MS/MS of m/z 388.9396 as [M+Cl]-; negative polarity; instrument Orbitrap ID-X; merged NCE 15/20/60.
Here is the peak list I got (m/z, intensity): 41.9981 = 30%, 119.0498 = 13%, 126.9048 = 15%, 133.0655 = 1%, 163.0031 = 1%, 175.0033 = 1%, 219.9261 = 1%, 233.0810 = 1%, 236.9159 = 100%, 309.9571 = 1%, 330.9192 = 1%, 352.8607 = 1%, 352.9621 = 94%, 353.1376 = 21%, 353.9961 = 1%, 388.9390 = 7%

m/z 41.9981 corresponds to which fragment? CNO-. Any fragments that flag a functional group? 126.9048 = iodide, 41.9981 = cyanate. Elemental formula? C9H11IN2O5. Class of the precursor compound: Pyrimidine nucleosides / Pyrimidine 2-deoxyribonucleosides. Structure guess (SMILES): O=c1[nH]c(=O)n(C2CC(O)C(CO)O2)cc1I. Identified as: idoxuridine.
